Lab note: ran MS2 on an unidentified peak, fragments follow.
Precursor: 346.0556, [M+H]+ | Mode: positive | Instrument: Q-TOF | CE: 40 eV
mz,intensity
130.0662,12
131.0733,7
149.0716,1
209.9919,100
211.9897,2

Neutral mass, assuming [M+H]+: 346.0556 - 1.0073 = 345.0483 Da.
The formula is C16H16BrN3O (+1.9 ppm, RDBE 10).
Reading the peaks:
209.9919 C9H9BrN+, loss of C7H8N2O
131.0733 C9H9N+, loss of C7H8BrN2O
130.0662 C9H8N+, loss of C7H9BrN2O
Substructure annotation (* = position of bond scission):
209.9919 *CN1CCc2ccc(Br)cc21
131.0733 *CN1CCc2ccc(*)cc21
130.0662 *CN1CCc2ccc(*)cc21
Confirmed: c1ccnc(CNC(=O)CN2CCc3ccc(Br)cc32)c1 (C16H16BrN3O).
